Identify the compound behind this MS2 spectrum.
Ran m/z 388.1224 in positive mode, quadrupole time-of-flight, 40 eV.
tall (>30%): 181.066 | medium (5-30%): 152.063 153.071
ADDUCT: [M+H]+
FRAGMENTS: 181.066 C13H9O+; 153.071 C12H9+; 152.063 C12H8+
FORMULA: C20H21NO5S
SMILES: COC(=O)C1(NC(=O)c2ccc(-c3ccccc3)cc2)CCS(=O)(=O)CC1
NAME: methyl 4-{[1,1'-biphenyl]-4-amido}-1,1-dioxo-1lambda6-thiane-4-carboxylate
